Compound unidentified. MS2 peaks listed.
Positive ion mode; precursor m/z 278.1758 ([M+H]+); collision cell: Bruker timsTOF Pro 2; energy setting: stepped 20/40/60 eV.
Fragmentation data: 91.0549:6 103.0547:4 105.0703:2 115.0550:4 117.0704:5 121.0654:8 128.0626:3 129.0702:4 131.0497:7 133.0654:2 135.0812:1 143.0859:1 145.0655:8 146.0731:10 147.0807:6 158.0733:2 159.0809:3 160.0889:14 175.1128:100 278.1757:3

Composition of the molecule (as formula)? C16H23NO3. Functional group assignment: amide; methoxy; benzene ring. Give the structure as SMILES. COc1ccc2c(c1)CCCC2CNC(=O)C(C)OC. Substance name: 2-methoxy-N-[(6-methoxy-1,2,3,4-tetrahydronaphthalen-1-yl)methyl]propanamide.
